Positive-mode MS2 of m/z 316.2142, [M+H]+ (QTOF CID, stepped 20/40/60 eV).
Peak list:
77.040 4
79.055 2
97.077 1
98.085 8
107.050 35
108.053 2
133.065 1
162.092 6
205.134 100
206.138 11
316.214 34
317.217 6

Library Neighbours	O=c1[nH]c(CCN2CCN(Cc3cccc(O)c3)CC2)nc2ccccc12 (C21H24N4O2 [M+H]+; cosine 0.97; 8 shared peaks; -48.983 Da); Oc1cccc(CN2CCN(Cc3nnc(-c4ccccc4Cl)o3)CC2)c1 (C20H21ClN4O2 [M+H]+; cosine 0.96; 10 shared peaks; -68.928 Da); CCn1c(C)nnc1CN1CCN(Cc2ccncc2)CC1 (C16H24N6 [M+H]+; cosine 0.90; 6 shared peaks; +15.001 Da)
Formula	C17H25N5O
Fragments	205.134 C12H17N2O+; 107.050 C7H7O+; 98.085 C5H10N2+
Diagnostic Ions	77.040 = phenyl
Smiles	CCc1nnc(CN2CCN(Cc3cccc(O)c3)CC2)n1C
Name	3-({4-[(5-ethyl-4-methyl-4H-1,2,4-triazol-3-yl)methyl]piperazin-1-yl}methyl)phenol
